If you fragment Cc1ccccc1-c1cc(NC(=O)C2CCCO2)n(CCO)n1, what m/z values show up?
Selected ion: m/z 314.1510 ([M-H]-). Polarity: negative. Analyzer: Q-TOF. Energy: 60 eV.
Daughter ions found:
# Big peaks [over 30%]
172.088 [C10H10N3-],171.081,198.068 [C11H8N3O-]
# Mid-size peaks [5 to 30%]
184.087 [C11H10N3-],115.040,186.103 [C11H12N3-],171.092 [C11H11N2-]
# Small peaks [up to 5%]
242.092 [C13H12N3O2-],182.073 [C11H8N3-]
